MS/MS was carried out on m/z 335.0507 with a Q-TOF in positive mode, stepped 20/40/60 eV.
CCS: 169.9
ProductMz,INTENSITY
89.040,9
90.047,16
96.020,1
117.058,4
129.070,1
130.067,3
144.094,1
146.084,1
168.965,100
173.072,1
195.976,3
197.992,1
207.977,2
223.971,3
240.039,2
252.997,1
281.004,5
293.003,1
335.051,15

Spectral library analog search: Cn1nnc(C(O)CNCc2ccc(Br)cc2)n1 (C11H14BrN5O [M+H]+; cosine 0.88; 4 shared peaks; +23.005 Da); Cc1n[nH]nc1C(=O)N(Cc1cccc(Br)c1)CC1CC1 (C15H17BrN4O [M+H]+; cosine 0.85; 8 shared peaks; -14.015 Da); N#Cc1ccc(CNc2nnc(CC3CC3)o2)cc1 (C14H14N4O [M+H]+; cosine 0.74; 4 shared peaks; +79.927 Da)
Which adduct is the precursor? [M+H]+
Elemental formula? C14H15BrN4O
Which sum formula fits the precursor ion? C14H16BrN4O+
Output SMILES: O=C(c1c[nH]nn1)N(Cc1cccc(Br)c1)CC1CC1
